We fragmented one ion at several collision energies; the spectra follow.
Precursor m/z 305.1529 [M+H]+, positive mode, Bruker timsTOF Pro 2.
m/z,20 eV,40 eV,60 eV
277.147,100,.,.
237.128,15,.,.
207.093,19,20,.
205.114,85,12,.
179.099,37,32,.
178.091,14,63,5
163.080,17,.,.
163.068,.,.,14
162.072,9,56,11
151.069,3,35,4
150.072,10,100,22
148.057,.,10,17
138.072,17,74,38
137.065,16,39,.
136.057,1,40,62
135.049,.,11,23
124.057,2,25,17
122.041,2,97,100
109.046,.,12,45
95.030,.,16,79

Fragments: 207.093 C11H12FN2O+, 205.114 C12H14FN2+, 179.099 C10H12FN2+, 178.091 C10H11FN2+, 163.080 C10H10FN+, 163.068 C9H8FN2+, 162.072 C10H9FN+, 151.069 C8H8FN2+
Formula: C14H17FN6O
Smiles: C1CN(C(=O)Cn2nnnc2C)CCN1c1ccc(F)cc1
